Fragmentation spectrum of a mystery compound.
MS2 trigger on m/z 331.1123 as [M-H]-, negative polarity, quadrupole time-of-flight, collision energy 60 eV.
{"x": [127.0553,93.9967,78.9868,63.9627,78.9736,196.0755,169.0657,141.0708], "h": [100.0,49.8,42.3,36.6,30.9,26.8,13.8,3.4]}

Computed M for [M-H]-: 331.1123 + 1.0073 = 332.1196
72 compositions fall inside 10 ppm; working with C17H20N2O3S (+0.3 ppm; RDBE 9).
Fragment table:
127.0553 C10H7-, loss of C7H12N2O3S
93.9967 CH4NO2S-, loss of C16H15NO
78.9868 CH3O2S-, loss of C16H16N2O
78.9736 HNO2S-, loss of C17H18NO
63.9627 O2S-, loss of C17H19N2O
Cleaved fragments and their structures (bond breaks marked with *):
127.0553 *c1ccc2ccccc2c1
93.9967 *N(*)S(C)(=O)=O
78.9868 *S(C)(=O)=O
These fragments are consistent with N-(1-methanesulfonylpiperidin-4-yl)naphthalene-2-carboxamide, C17H20N2O3S (CS(=O)(=O)N1CCC(NC(=O)c2ccc3ccccc3c2)CC1).
